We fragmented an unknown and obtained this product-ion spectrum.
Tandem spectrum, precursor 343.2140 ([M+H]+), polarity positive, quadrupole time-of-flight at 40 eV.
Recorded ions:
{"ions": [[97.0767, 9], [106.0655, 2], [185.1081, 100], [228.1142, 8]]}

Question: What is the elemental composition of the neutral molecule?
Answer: C19H26N4O2
Question: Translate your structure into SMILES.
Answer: Cn1ccnc1CC(NC(=O)NC1(CO)CCCC1)c1ccccc1
